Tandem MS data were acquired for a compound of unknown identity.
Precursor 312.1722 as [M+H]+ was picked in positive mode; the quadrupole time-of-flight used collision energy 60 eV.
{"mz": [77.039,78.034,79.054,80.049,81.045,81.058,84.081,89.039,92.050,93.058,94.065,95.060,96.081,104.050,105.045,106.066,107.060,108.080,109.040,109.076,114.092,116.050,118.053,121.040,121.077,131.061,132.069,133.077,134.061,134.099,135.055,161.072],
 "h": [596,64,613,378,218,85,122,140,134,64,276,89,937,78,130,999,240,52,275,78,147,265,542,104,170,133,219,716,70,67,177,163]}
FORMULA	C15H22FN3O3
SMILES	O=C(c1c[nH]nc1C1CCOCC1)N1CCCC(F)(CO)C1
